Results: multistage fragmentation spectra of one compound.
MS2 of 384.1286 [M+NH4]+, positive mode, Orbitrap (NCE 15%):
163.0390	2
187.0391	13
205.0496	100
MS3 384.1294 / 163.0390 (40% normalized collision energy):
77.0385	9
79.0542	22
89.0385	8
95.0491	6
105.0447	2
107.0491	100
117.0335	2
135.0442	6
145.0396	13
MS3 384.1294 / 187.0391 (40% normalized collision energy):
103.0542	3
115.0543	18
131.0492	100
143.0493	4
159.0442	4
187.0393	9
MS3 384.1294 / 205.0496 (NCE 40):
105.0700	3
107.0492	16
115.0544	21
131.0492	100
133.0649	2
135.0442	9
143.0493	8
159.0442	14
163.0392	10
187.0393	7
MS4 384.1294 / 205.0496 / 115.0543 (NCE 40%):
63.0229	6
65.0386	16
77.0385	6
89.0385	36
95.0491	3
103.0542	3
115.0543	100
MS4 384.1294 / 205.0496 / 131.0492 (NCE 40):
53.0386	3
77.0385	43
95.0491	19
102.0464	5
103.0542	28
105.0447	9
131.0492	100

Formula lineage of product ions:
C17H22NO9+, minus C8H15NO6 gives C9H7O3+
C17H22NO9+, minus C6H15NO6 gives C11H7O3+
C17H22NO9+, minus C6H13NO5 gives C11H9O4+, minus C2H2O4 gives C9H7+
C17H22NO9+, minus C6H13NO5 gives C11H9O4+, minus C2H2O3 gives C9H7O+
{"formula": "C17H18O9", "class": "Organooxygen compounds / Carbohydrates and carbohydrate conjugates", "smiles": "O=C(O)C=Cc1ccc2occc2c1OC1OC(CO)C(O)C(O)C1O"}
